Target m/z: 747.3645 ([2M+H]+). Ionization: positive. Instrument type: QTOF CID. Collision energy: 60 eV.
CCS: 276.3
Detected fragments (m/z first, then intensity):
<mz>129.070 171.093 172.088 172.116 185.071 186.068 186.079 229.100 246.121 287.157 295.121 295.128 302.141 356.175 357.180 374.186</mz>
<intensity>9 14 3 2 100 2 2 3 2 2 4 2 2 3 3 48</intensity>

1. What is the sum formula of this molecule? C23H23N3O2
2. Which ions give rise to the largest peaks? 374.186 C23H24N3O2+, 185.071 C11H9N2O+, 129.070 C10H9+
3. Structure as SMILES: Cn1cc(-c2ccc(C(=O)N3CCOC4(CCc5ccccc54)C3)cc2)cn1
